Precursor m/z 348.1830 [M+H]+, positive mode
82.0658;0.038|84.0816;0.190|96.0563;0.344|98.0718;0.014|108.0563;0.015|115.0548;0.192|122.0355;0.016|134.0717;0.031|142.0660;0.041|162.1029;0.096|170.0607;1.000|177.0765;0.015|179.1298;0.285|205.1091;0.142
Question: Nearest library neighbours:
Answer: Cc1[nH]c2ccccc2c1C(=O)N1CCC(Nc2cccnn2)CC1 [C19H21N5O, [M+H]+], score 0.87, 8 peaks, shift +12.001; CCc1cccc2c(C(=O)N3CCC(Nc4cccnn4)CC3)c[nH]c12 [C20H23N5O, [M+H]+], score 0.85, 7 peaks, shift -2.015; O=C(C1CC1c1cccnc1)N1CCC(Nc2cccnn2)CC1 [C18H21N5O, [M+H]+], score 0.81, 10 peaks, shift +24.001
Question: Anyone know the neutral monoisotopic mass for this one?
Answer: 347.1746
Question: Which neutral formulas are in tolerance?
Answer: C20H21N5O (+3.2 ppm), C16H27ClFN3O2 (-5.4 ppm), C10H27F2N7S2 (+5.7 ppm), C9H27ClFN9S (-7.3 ppm), C17H27F2NO2S (+7.7 ppm); 37 CHNOPSFCl formulas within 10 ppm
Question: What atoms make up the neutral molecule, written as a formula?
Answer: C20H21N5O
Question: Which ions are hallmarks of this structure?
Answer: 84.0816 = tetrahydropyridinium (piperidine type)
Question: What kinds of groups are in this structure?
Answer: amide, benzene ring, piperidine
Question: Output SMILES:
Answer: c1cc(C(=O)N2CCC(Nc3cccnn3)CC2)[nH]c1-c1ccccc1
Question: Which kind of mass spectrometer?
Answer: Bruker timsTOF Pro 2
Question: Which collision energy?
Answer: 40 eV
Question: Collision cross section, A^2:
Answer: 186.3
